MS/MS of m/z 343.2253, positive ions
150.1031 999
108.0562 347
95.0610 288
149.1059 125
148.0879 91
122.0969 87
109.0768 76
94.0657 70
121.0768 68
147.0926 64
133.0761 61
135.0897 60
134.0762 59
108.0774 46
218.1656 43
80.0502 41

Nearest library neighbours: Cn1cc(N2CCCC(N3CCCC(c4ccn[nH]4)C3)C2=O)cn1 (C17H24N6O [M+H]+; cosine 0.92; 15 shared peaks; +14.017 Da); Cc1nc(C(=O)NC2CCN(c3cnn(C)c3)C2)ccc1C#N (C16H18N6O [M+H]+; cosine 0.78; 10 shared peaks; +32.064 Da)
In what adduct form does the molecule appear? [M+H]+
What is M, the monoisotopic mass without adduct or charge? 342.2168
Give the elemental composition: C18H26N6O
Main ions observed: 150.1031 C8H12N3+; 148.0879 C8H10N3+; 122.0969 C8H12N+; 121.0768 C7H9N2+; 109.0768 C6H9N2+; 108.0562 C5H6N3+; 95.0610 C5H7N2+; 94.0657 C6H8N+
Unsaturation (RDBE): 9
Structural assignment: Cc1cc(C2CCCN(C3CCCN(c4cnn(C)c4)C3=O)C2)n[nH]1
MS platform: Bruker timsTOF Pro 2
Collision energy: 60 eV
Collision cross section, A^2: 187.9
